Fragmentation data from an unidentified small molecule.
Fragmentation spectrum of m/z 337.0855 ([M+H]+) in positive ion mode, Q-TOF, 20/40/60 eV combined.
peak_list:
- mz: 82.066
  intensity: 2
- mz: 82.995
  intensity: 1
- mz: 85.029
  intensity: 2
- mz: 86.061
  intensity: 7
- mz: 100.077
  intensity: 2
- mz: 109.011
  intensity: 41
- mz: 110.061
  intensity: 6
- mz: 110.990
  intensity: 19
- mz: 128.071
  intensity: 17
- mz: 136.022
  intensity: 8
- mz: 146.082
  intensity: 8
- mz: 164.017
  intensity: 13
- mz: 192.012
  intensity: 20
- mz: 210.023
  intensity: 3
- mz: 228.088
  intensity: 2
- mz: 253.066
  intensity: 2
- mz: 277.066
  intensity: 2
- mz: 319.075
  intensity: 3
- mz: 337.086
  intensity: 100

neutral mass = 336.0780
precursor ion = C15H17N2O5S+
fragments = 192.012 C9H6NO2S+, 164.017 C8H6NOS+, 146.082 C6H12NO3+, 136.022 C7H6NS+, 128.071 C6H10NO2+, 110.061 C6H8NO+, 86.061 C4H8NO+
diagnostic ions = 100.077 = methylene-morpholinium
formula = C15H16N2O5S
groups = carboxylic acid, amide, morpholine, thiophene
smiles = O=C(O)CC1CN(C(=O)Cc2coc(-c3cccs3)n2)CCO1
